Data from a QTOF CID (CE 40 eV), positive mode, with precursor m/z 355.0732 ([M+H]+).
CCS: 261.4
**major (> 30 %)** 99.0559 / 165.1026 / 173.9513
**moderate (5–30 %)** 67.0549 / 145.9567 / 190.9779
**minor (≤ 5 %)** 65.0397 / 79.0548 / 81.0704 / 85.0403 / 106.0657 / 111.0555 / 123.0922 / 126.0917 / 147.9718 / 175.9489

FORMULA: C15H16Cl2N4O2
SMILES: Cc1nnc(CC2CCC(NC(=O)c3c(Cl)cncc3Cl)C2)o1
